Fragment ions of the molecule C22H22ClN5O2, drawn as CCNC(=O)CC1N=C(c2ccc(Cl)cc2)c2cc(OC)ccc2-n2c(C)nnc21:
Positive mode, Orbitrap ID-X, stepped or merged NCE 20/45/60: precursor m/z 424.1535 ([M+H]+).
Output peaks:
[269.048 (25), 270.068 (20) [C16H13ClNO+], 285.079 (28) [C16H14ClN2O+], 295.073 (21), 310.074 (38) [C17H13ClN3O+], 337.085 (100) [C18H14ClN4O+], 338.092 (25), 424.154 (96) [C22H23ClN5O2+]]
